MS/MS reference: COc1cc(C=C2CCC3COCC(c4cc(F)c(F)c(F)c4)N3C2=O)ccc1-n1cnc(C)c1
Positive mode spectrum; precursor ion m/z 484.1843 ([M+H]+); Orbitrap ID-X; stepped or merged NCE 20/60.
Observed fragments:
Peak m/z;Relative
83.060;13
159.092;12
188.094;17
212.095;11
213.103;21
214.110;9
225.103;37
226.110;30
227.118;22
254.130;17
269.129;8
484.184;100
